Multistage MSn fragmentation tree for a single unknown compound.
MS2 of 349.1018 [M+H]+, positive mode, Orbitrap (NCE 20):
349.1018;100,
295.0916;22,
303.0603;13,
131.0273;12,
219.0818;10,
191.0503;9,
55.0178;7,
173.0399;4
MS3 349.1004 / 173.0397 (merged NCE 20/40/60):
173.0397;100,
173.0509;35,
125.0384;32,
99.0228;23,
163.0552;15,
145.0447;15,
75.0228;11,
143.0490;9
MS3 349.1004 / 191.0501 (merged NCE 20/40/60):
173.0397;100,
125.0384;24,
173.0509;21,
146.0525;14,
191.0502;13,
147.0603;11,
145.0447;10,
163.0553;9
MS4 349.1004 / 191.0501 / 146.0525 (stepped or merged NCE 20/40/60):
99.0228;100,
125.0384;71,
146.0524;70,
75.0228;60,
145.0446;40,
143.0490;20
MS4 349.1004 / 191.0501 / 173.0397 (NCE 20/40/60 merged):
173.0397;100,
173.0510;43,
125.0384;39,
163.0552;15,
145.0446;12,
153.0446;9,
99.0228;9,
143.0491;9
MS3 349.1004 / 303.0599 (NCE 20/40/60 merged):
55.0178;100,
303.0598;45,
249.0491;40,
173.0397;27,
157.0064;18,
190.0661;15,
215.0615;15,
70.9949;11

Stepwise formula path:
C17H18FN2O3S+, minus C6H12N2O2S gives C11H6FO+
C17H18FN2O3S+, minus C6H10N2OS gives C11H8FO2+, minus CHO2 gives C10H7F+
C17H18FN2O3S+, minus C6H10N2OS gives C11H8FO2+, minus H2O gives C11H6FO+
C17H18FN2O3S+, minus C2H6O gives C15H12FN2O2S+
Question: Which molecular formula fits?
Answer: C17H17FN2O3S
Question: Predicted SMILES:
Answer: C(=O)(OCC)C1=C(C)N=C2SCCC(=O)N2C1c1cccc(F)c1
